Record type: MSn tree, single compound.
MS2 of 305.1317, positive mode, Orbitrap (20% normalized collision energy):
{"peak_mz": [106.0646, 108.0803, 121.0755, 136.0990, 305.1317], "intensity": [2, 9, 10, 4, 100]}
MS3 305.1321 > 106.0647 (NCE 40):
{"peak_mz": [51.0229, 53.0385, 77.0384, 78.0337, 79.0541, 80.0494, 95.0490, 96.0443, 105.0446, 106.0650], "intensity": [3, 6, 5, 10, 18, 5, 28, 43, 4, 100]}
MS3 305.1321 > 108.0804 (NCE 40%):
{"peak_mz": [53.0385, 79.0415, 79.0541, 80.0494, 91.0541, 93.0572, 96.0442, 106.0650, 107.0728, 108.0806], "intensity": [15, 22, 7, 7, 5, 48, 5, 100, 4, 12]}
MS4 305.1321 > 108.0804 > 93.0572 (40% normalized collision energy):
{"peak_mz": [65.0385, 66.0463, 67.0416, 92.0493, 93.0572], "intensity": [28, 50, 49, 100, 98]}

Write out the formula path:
C16H21N2O2S+ -(C9H13NO2S)-> C7H8N+
C16H21N2O2S+ -(C9H11NO2S)-> C7H10N+ -(CH3)-> C6H7N+
Which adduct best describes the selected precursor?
[M+H]+
What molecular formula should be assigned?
C16H20N2O2S
Please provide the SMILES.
Cc1ccc(C)c(S(=O)(=O)N(C)C(C)c2cccnc2)c1
